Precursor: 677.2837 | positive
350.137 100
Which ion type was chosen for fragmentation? [2M+Na]+
Provide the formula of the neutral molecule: C19H21NO4
Fragment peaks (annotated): 350.137 C19H21NNaO4+
MS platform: Bruker timsTOF Pro 2
Collision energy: 20 eV
CCS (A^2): 257.7
